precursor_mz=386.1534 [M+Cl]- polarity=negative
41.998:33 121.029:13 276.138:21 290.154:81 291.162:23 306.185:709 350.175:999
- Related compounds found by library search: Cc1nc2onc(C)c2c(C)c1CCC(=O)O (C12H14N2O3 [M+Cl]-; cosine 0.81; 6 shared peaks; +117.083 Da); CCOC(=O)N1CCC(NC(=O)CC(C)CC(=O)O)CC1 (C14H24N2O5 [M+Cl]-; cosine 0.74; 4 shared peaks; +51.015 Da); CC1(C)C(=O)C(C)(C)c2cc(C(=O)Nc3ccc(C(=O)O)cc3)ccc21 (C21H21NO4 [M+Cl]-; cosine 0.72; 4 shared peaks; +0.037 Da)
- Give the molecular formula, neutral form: C22H25NO3
- Structure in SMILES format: CC1(C)CCC(C)(C)c2cc(NC(=O)c3ccc(C(=O)O)cc3)ccc21
- Compound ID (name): Tamibarotene
- Which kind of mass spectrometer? Orbitrap ID-X, MSn scans merged into one pseudo-MS2
- CE: merged NCE 15/20/40/60
